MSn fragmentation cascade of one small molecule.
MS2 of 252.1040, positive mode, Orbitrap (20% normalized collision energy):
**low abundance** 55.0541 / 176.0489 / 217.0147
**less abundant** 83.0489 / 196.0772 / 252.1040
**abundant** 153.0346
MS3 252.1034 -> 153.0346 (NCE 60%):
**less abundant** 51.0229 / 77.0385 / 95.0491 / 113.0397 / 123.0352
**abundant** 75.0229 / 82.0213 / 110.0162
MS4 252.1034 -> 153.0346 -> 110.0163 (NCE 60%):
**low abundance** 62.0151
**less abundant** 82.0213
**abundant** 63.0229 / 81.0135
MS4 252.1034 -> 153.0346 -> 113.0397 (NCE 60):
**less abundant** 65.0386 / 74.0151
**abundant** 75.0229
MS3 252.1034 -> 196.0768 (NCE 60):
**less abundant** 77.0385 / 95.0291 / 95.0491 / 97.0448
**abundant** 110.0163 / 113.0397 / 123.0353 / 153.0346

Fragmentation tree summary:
C13H15FNO3+ -(C5H9NO)-> C8H6FO2+ -(C2H3O)-> C6H3FO+
C13H15FNO3+ -(C5H9NO)-> C8H6FO2+ -(C2O)-> C6H6FO+
C13H15FNO3+ -(C3H4O)-> C10H11FNO2+
Q: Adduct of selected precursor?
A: [M+H-H2O]+
Q: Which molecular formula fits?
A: C13H16FNO4
Q: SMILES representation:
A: COc1ccc(C(=O)NC(C)C(C)C(=O)O)c(F)c1
